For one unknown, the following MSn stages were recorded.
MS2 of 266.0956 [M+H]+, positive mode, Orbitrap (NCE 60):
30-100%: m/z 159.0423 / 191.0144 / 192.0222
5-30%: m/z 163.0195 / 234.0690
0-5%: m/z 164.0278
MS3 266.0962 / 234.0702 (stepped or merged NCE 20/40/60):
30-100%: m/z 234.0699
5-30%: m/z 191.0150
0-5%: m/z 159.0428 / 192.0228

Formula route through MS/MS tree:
C12H16N3O2S+, minus CH4O gives C11H12N3OS+
Formula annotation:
C12H15N3O2S
Compound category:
Benzimidazoles / 2-benzimidazolylcarbamic acid esters
Compound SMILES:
CCCSc1ccc2nc(NC(=O)OC)[nH]c2c1
Chemical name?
albendazole
